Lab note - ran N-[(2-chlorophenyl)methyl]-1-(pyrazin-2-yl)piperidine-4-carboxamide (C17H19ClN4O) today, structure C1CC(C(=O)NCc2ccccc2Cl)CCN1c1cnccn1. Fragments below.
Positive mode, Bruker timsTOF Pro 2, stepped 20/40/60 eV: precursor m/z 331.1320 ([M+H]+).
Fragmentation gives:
79.0297   2 C4H3N2+
80.0498   2 C5H6N+
81.0452   9 C4H5N2+
82.0655   11 C5H8N+
106.0656   2 C7H8N+
108.0559   26 C5H6N3+
125.0156   27 C7H6Cl+
134.0717   8 C7H8N3+
145.0765   3 C9H9N2+
162.1029   31 C9H12N3+
190.0977   40 C10H12N3O+
331.1323   100 C17H20ClN4O+
